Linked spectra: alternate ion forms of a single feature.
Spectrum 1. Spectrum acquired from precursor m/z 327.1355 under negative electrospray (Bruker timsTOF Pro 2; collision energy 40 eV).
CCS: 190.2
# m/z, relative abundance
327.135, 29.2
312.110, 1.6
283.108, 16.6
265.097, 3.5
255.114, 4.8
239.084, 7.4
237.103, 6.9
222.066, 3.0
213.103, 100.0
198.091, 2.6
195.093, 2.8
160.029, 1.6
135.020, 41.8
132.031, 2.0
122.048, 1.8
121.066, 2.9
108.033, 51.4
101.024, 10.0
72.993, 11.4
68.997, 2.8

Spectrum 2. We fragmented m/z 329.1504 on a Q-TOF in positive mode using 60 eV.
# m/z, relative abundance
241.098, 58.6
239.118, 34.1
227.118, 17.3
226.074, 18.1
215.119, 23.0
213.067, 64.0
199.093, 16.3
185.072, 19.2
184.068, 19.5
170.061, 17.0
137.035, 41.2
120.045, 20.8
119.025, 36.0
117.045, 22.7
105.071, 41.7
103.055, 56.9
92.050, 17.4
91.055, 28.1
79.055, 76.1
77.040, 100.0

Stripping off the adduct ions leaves 328.1428 from 327.1355 as [M-H]-; 328.1431 from 329.1504 as [M+H]+.
- Formula: C18H20N2O4
- Interpreted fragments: from the [M-H]- precursor, 283.108 C16H15N2O3-; 213.103 C13H13N2O-; 135.020 C6H3N2O2-; 108.033 C5H4N2O-; 101.024 C4H5O3-
- Tentative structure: CCc1cccc(Oc2ccc(NC(=O)C3COCCO3)cn2)c1
